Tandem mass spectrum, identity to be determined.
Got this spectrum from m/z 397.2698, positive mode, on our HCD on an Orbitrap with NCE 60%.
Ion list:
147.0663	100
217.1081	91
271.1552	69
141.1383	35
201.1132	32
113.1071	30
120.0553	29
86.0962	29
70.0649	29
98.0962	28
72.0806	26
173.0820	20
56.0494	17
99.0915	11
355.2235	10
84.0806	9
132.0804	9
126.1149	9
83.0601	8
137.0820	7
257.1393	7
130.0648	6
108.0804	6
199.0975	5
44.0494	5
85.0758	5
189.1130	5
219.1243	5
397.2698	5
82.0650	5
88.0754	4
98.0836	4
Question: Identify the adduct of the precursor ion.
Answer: [M+H]+
Question: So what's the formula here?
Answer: C22H32N6O
Question: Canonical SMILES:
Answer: CC(C)N1CCN(CC#CCOC2CCN(c3ccc4nccn4n3)CC2)CC1
Question: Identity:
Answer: 1-{4-[(1-{imidazo[1,2-b]pyridazin-6-yl}piperidin-4-yl)oxy]but-2-yn-1-yl}-4-(propan-2-yl)piperazine
